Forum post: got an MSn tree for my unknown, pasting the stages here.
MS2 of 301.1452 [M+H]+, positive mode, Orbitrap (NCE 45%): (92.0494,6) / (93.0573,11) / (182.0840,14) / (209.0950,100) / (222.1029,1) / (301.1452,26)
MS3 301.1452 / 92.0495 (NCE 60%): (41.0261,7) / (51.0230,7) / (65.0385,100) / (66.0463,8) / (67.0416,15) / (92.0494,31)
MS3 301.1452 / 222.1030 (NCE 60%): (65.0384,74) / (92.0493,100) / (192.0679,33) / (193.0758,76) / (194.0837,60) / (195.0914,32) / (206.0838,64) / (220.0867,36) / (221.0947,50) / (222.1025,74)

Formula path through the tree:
C19H17N4+, minus C13H11N3 gives C6H6N+
C19H17N4+, minus C5H5N gives C14H12N3+
Q: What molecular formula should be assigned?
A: C19H16N4
Q: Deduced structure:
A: c1cncc(CNc2cccc(-c3nc4ccccc4[nH]3)c2)c1
